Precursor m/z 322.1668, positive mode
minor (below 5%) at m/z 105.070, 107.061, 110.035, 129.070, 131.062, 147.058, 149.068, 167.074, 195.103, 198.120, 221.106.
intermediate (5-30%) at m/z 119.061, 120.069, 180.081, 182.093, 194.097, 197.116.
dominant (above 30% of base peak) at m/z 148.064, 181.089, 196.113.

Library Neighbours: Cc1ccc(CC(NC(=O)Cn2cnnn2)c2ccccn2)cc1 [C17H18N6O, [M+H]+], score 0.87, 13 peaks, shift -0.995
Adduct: [M+H]+
Formula: C18H19N5O
Smiles: Cc1ccc(CC(NC(=O)Cn2cncn2)c2ccccn2)cc1
Instrument: Bruker timsTOF Pro 2
Collision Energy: 40 eV
Ccs: 170.5
